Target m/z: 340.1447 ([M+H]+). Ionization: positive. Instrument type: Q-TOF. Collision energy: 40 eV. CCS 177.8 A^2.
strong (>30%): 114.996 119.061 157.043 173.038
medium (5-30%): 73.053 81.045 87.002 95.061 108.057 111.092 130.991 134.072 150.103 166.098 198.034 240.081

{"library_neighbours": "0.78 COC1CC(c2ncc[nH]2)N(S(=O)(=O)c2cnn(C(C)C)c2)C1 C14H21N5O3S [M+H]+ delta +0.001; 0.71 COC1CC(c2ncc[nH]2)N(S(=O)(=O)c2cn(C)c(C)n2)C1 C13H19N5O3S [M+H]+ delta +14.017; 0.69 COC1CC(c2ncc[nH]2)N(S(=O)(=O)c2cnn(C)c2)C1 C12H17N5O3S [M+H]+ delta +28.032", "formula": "C14H21N5O3S", "smiles": "COC1CC(c2ncc[nH]2)N(S(=O)(=O)c2cn(C(C)C)cn2)C1"}
